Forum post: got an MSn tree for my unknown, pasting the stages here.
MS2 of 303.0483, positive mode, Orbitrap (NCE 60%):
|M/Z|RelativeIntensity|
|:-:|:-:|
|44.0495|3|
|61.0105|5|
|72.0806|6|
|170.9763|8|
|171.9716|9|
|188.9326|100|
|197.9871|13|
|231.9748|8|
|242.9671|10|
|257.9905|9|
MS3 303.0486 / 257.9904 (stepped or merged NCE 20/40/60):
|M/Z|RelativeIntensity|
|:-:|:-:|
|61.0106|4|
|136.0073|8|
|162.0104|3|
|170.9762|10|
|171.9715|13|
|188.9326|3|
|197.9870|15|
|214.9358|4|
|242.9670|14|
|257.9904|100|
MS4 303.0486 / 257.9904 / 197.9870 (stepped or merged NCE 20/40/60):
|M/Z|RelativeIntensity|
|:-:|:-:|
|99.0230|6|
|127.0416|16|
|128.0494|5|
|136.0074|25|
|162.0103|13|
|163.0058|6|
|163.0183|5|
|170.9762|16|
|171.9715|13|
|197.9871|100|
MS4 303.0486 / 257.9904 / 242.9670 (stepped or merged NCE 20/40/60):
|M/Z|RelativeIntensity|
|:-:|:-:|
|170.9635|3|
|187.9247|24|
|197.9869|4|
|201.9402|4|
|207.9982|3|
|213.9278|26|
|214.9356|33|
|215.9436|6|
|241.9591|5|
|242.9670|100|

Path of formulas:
C13H17Cl2N2S+, minus C2H7N gives C11H10Cl2NS+, minus C2H4S gives C9H6Cl2N+
C13H17Cl2N2S+, minus C2H7N gives C11H10Cl2NS+, minus CH3 gives C10H7Cl2NS+
Question: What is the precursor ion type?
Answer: [M+H]+
Question: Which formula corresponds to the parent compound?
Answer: C13H16Cl2N2S
Question: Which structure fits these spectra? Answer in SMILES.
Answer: CCN1CCN(C(=S)c2ccc(Cl)c(Cl)c2)CC1
